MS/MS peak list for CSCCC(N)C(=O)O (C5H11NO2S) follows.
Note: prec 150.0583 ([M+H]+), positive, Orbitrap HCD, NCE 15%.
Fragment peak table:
56.049 (556), 61.010 (128), 74.060 (40), 87.026 (41), 102.055 (206), 104.053 (999), 133.032 (727), 150.058 (264)
